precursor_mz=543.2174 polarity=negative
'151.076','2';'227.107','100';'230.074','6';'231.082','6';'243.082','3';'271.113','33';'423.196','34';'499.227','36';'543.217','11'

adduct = [M-H]-
candidate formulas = C36H32O5 (-0.5 ppm), C21H33F5N6O3S (-1.5 ppm), C31H41ClO2S2 (+1.9 ppm), C33H33FO6 (-2.6 ppm), C20H41ClN6O5S2 (-4.0 ppm); 226 CHNOPSFCl formulas within 5 ppm
formula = C33H33FO6
fragments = 499.227 C32H32FO4-, 230.074 C17H10O-, 227.107 C15H15O2-
name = Etalocib
smiles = c1ccc(Oc2cccc(OCCCOc3cc(O)c(-c4ccc(F)cc4)cc3CC)c2CCC)c(C(=O)O)c1
instrument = Orbitrap ID-X
collision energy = 30% (normalized)
